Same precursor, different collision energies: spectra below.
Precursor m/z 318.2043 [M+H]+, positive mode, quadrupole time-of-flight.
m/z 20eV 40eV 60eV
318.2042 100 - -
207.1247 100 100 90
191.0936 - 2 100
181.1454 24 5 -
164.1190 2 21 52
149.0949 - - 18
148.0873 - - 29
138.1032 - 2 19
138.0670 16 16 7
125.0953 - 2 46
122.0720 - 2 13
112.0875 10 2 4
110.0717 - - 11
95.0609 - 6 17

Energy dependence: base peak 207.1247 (C10H15N4O+) at low CE -> 191.0936 (C9H11N4O+) at high CE.
1. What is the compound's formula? C15H23N7O
2. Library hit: 3-[2-(propan-2-yl)-5H,6H,7H,8H-[1,2,4]triazolo[1,5-a]pyridin-6-yl]-1-[2-(1H-pyrazol-1-yl)ethyl]urea
3. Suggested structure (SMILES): C(C)(C)c1nc2n(n1)CC(NC(=O)NCCn1cccn1)CC2
